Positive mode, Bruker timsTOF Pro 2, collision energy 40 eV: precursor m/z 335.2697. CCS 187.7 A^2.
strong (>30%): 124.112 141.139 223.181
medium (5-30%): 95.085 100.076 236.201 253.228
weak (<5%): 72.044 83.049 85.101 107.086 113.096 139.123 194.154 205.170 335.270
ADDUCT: [M+H]+
NEUTRAL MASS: 334.2620
FORMULA: C20H34N2O2
SMILES: CC(C)(C)CCC(=O)N1CC2CCC(NC(=O)C3CCC3)CC2C1
NAME: N-[2-(4,4-dimethylpentanoyl)-octahydro-1H-isoindol-5-yl]cyclobutanecarboxamide
